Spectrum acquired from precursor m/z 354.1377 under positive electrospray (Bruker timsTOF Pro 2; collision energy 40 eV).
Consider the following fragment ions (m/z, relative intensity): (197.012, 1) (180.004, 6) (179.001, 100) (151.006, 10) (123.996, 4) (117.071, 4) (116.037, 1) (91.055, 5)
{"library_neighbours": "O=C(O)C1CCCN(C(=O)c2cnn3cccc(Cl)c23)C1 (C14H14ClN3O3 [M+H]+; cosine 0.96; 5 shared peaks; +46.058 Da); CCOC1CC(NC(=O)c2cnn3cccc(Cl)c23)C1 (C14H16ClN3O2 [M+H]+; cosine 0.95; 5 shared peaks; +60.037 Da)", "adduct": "[M+H]+", "formula": "C20H20ClN3O", "fragments": "179.001 C8H4ClN2O+; 151.006 C7H4ClN2+; 117.071 C9H9+; 91.055 C7H7+", "smiles": "O=C(c1cc2cc(Cl)ccn2n1)N1CCCCC1Cc1ccccc1"}
